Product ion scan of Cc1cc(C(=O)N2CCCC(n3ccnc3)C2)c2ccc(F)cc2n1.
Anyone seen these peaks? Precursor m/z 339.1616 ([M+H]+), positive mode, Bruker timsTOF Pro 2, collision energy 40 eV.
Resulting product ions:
133.045:3 134.039:2 160.056:100 174.071:3 188.051:90 271.126:12
